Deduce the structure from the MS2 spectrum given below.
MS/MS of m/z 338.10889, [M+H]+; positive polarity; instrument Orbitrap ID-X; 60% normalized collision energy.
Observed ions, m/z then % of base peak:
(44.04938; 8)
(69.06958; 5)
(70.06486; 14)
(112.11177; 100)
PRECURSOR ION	C16H21ClN3OS+
FORMULA	C16H20ClN3OS
RDBE	8
GROUPS	tertiary amine, thioether, benzene ring, piperidine, aryl chloride
SMILES	CC1CCN(Cc2nnc(SCc3ccc(Cl)cc3)o2)CC1
